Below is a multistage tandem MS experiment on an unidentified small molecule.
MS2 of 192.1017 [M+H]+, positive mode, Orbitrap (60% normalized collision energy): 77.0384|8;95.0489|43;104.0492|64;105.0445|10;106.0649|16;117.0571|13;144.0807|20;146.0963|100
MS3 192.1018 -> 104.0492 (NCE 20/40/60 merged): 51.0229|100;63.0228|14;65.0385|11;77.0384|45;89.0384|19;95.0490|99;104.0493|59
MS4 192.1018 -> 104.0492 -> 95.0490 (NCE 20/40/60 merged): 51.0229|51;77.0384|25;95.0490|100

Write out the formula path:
C11H14NO2+ -(C4H8O2)-> C7H6N+
FORMULA: C11H13NO2
SMILES: O=C(O)C1CCCN1c1ccccc1
